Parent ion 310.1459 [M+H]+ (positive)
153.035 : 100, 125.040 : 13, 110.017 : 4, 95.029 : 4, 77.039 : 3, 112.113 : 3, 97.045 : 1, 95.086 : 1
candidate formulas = C11H24ClN5OS (-1.2 ppm), C16H20FNO4 (+3.2 ppm), C12H25ClN3O2P (+4.3 ppm), C19H19NO3 (+6.9 ppm), C14H20ClN5O (+9.7 ppm); 28 CHNOPSFCl formulas within 10 ppm
formula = C16H20FNO4
diagnostic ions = 77.039 = phenyl
smiles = COc1cccc(C(=O)NC2(C(=O)O)CCC(C)CC2)c1F
instrument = Bruker timsTOF Pro 2
collision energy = 40 eV
